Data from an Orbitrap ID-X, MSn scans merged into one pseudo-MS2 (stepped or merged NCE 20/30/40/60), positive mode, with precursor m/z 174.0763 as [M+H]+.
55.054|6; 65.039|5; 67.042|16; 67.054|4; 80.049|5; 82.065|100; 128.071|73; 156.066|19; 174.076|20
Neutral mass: 173.0688
Candidate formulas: C7H11NO4 (+1.2 ppm)
Molecular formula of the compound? C7H11NO4
Substance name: trans-ACPD
Structure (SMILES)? NC1(C(=O)O)CCC(C(=O)O)C1
